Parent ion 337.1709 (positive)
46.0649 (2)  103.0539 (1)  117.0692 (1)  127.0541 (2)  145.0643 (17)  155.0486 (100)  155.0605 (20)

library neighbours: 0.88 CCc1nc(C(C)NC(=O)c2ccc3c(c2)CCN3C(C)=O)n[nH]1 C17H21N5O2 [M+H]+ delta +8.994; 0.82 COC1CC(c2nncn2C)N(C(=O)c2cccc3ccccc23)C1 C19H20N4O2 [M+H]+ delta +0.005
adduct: [M+H]+
formula: C21H21FN2O
groups: amide; tertiary amine; benzene ring; aryl fluoride
smiles: CN(C)C(CNC(=O)c1ccc2ccccc2c1)c1ccc(F)cc1
instrument: Orbitrap ID-X
collision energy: NCE 60%
